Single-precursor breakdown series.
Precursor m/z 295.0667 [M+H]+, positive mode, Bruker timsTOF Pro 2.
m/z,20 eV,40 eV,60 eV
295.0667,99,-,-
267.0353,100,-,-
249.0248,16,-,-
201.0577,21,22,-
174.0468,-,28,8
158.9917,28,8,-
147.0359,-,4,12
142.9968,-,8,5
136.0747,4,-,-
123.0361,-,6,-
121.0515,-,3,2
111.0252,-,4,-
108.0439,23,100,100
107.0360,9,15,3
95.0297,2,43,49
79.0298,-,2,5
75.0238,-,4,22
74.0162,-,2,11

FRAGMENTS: 267.0353 C10H8FN4O2S+, 249.0248 C10H6FN4OS+, 158.9917 C6H4FO2S+, 95.0297 C6H4F+
FORMULA: C12H11FN4O2S
SMILES: CCn1ncc(C#N)c1NS(=O)(=O)c1ccccc1F
